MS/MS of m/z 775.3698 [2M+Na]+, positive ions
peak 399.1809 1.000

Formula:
C22H24N4O2
Instrument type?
Bruker timsTOF Pro 2
CE:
20/40/60 eV combined
Collision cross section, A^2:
264.1
